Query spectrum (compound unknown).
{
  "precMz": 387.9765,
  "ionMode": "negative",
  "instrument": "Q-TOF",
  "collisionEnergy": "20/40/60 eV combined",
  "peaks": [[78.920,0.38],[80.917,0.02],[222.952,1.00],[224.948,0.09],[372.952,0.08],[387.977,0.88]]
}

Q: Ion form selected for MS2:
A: [M-H]-
Q: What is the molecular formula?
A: C16H12BrN3O2S
Q: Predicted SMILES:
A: COc1ccc(-c2nsc(NC(=O)c3ccccc3Br)n2)cc1
